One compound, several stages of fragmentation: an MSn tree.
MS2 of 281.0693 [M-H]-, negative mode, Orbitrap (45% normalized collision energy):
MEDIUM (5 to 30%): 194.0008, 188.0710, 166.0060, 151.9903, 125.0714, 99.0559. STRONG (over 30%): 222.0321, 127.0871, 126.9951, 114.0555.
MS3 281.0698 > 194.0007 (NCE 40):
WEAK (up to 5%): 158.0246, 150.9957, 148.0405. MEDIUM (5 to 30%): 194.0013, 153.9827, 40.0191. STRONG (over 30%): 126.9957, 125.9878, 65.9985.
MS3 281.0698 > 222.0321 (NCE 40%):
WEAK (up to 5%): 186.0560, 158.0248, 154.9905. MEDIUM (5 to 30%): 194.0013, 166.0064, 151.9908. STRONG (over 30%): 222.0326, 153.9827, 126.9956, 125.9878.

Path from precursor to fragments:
C13H14ClN2O3- -(C4H9NO)-> C9H5ClNO2-
C13H14ClN2O3- -(C2H5NO)-> C11H9ClNO2-
Formula: C13H15ClN2O3
Smiles: CNC(=O)C1CCCN1C(=O)c1ccc(O)c(Cl)c1
Name: 1-(3-chloro-4-hydroxybenzoyl)-N-methylpyrrolidine-2-carboxamide
